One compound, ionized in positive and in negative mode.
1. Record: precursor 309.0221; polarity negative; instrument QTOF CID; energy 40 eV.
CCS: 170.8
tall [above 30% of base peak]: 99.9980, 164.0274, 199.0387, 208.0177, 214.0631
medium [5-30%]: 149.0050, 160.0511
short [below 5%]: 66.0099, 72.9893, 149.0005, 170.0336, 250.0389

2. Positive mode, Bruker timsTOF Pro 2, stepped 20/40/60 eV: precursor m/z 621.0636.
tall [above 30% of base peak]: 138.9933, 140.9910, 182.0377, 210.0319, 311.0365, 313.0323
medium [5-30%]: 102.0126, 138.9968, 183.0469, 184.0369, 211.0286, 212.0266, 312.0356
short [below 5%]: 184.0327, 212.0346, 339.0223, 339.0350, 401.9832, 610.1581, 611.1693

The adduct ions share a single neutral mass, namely 310.0294 from 309.0221 as [M-H]-; 310.0282 from 621.0636 as [2M+H]+.
Question: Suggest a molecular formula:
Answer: C12H11ClN4O2S
Question: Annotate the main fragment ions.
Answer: from the [M-H]- precursor, 208.0177 C10H7ClNO2-; 164.0274 C9H7ClN-; 99.9980 C2H2N3S-
Question: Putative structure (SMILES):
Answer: CC(NC(=O)c1ccccc1Cl)C(=O)Nc1nncs1
